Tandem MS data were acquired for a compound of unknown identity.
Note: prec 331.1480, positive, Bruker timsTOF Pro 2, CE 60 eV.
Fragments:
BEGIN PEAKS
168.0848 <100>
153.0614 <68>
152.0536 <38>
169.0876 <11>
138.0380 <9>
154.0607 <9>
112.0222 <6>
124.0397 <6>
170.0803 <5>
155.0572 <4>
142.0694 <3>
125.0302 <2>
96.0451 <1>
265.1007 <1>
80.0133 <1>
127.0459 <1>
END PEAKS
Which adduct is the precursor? [M+H]+. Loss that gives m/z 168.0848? C9H9NO2. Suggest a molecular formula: C18H22N2O2S. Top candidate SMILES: CC(c1nc(C(C)(C)C)cs1)N1C(=O)C2C3C=CC(C3)C2C1=O.
